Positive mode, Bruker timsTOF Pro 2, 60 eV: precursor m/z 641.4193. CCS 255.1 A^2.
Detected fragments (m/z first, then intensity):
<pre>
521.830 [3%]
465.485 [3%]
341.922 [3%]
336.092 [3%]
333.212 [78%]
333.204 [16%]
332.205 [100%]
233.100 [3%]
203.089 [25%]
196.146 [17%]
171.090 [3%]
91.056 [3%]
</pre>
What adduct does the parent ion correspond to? [2M+Na]+. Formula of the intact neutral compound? C15H27N5O2. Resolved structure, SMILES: C(C)C1(C)CN(C(=O)NCc2n[nH]c(C(C)(C)C)n2)CCO1.
